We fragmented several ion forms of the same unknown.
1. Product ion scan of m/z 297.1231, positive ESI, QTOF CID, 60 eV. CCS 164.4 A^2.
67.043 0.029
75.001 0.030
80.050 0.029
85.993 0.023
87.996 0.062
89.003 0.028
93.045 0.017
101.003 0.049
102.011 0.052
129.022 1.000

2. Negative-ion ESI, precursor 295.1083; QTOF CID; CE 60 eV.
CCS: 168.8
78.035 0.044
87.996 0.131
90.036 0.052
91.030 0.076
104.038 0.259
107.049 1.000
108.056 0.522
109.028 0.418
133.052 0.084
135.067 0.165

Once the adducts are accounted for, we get 296.1158 from 297.1231 as [M+H]+; 296.1156 from 295.1083 as [M-H]-.
1. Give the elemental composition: C12H17ClN6O
2. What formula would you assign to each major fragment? from the [M-H]- precursor, 135.067 C6H7N4-; 133.052 C6H5N4-; 108.056 C5H6N3-; 104.038 C6H4N2-; 91.030 C5H3N2-
3. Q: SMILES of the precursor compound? COC1CN(Cc2c(Cl)cnn2C)CC1c1c[nH]nn1
